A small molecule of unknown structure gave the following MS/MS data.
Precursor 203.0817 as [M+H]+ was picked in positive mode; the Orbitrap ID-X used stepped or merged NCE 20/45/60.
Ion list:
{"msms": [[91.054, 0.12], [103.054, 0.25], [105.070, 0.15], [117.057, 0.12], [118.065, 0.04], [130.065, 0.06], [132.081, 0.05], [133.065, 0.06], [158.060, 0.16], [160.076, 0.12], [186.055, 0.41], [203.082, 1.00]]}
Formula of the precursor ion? C11H11N2O2+. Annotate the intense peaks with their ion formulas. 186.055 C11H8NO2+, 91.054 C7H7+. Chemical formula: C11H10N2O2. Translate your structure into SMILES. Cc1cccc(Oc2cnc(=O)[nH]c2)c1. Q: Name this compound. Tolimidone.
